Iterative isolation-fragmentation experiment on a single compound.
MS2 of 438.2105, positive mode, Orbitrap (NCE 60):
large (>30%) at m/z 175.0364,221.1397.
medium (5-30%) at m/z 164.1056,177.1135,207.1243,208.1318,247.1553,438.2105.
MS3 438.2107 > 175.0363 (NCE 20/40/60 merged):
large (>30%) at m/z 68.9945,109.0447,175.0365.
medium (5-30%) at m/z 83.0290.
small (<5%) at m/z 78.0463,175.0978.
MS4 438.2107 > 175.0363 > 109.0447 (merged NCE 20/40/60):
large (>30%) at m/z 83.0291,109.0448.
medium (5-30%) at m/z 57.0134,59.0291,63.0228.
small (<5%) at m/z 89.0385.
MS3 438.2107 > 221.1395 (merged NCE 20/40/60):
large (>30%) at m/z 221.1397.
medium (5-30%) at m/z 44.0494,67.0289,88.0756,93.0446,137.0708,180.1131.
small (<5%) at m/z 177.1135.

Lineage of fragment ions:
C21H27F3N5O2+ -(C13H21N5O)-> C8H6F3O+
C21H27F3N5O2+ -(C10H10F3NO)-> C11H17N4O+
Determine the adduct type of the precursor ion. [M+H]+
Formula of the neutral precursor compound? C21H26F3N5O2
Deduced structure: Cc1nc(N2CCOCC2)cc(N2CCN(Cc3ccc(OC(F)(F)F)cc3)CC2)n1
Structure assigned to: 4-[2-methyl-6-(4-{[4-(trifluoromethoxy)phenyl]methyl}piperazin-1-yl)pyrimidin-4-yl]morpholine
